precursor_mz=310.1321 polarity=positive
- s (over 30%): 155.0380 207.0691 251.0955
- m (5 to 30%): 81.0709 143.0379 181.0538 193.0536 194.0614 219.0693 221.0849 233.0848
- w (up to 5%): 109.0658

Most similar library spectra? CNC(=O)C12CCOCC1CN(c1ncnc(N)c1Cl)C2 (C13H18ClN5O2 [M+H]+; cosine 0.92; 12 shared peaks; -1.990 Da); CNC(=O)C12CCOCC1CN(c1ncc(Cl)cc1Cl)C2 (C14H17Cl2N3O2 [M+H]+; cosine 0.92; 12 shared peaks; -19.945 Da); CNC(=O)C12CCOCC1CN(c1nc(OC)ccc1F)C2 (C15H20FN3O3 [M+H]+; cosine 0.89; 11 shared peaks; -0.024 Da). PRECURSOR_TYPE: [M+H]+. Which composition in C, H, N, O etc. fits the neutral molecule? C15H20ClN3O2. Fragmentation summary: 251.0955 C13H16ClN2O+, 207.0691 C11H12ClN2+, 155.0380 C7H8ClN2+. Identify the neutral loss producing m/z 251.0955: C2H5NO. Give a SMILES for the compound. CNC(=O)C12CCOCC1CN(c1nccc(C)c1Cl)C2. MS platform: Bruker timsTOF Pro 2. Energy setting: 40 eV. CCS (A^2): 166.5.
